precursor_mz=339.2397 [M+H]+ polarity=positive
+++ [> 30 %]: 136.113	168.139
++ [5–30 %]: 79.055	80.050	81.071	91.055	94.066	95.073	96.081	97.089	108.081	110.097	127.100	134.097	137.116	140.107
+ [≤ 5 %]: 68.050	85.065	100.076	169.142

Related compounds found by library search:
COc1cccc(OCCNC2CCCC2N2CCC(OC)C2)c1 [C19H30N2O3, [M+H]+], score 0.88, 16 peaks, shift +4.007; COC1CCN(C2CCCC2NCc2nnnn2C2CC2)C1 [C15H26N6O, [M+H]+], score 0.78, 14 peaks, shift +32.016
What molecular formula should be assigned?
C17H30N4O3
Annotated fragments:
168.139 C10H18NO+; 140.107 C8H14NO+; 136.113 C9H14N+; 110.097 C7H12N+; 108.081 C7H10N+; 97.089 C6H11N+; 96.081 C6H10N+; 81.071 C6H9+
Which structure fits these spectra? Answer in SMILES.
COC1CCN(C2CCCC2N(C)CC(=O)N2CCNC(=O)C2)C1
Give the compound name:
4-(2-{[(1R,2S)-2-(3-methoxypyrrolidin-1-yl)cyclopentyl](methyl)amino}acetyl)piperazin-2-one
MS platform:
Bruker timsTOF Pro 2
Collision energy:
60 eV
CCS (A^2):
180.5
